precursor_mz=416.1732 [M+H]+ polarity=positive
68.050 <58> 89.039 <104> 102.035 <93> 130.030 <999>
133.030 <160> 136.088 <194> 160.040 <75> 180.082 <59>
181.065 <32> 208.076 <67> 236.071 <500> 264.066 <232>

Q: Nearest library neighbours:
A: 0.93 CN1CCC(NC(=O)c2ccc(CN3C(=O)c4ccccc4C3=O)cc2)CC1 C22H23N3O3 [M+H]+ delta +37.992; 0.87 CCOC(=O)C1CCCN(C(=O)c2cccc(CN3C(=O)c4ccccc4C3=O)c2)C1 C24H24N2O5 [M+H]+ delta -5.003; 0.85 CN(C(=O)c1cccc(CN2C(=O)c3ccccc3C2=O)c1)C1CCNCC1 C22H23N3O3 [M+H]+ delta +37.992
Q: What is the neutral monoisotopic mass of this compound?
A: 415.1644
Q: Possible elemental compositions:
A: C13H30N5O6PS (+1.2 ppm), C16H27F2NO9 (+1.3 ppm), C23H21N5O3 (+3.6 ppm), C19H27ClFN3O4 (-3.6 ppm), C18H30N3O4PS (-8.5 ppm); 122 CHNOPSFCl formulas within 10 ppm
Q: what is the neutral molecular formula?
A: C23H21N5O3
Q: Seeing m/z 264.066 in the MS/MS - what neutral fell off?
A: C7H12N4
Q: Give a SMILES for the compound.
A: Cc1nc2n(n1)CCCC2NC(=O)c1ccc(CN2C(=O)c3ccccc3C2=O)cc1
Q: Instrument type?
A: Bruker timsTOF Pro 2
Q: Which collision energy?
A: 60 eV
Q: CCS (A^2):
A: 211.3
